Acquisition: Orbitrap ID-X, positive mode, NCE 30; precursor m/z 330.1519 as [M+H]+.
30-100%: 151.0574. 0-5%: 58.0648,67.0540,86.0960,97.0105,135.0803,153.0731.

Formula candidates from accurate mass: C19H23NO2S (-1.0 ppm), C13H22F3NO5 (-1.2 ppm), C14H23F4NOS (+3.0 ppm), C12H26ClFN3O2P (+3.4 ppm), C14H26F3NS2 (-3.8 ppm); 20 CHNOPSFCl formulas within 5 ppm. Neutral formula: C19H23NO2S. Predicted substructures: amide, methoxy, benzene ring, thiophene. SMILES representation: COc1cccc(CCNC(=O)C2(c3cccs3)CCCC2)c1.
